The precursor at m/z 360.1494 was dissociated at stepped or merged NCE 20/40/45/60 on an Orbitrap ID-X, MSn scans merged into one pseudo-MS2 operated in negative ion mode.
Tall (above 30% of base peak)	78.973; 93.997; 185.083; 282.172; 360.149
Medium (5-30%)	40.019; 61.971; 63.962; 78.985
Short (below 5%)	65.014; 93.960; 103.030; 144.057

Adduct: [M-H]-
Formula: C17H23N5O2S
Groups: sulfonamide, pyridine, pyrimidine
Smiles: Cc1nc(NC2CCCC2CNS(C)(=O)=O)cc(-c2ccccn2)n1
